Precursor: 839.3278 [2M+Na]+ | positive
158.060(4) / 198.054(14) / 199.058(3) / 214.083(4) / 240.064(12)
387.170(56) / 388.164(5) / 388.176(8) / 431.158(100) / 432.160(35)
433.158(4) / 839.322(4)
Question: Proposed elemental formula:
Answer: C23H24N2O5
Question: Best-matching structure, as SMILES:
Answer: COc1cc2c(cc1OC)C(CC(=O)O)N(C(=O)c1cn(C)c3ccccc13)CC2
Question: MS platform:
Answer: Bruker timsTOF Pro 2
Question: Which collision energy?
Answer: stepped 20/40/60 eV
Question: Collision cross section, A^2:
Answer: 290.8
